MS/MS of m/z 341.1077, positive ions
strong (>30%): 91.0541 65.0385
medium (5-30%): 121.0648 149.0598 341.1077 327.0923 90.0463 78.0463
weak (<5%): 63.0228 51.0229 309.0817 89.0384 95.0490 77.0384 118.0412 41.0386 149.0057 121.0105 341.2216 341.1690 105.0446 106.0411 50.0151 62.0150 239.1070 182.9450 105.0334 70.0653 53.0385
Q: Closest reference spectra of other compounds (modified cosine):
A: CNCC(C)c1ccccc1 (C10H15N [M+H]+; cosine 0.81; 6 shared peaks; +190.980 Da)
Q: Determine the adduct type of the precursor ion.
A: [M+H]+
Q: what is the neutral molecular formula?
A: C17H16N4O2S
Q: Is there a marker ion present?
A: 91.0541 = benzyl/tropylium; 77.0384 = phenyl
Q: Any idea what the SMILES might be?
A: COC(=O)c1ccc(CSc2nnnn2Cc2ccccc2)cc1
Q: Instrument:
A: Orbitrap ID-X, MSn scans merged into one pseudo-MS2
Q: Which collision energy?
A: stepped or merged NCE 15/20/40/60
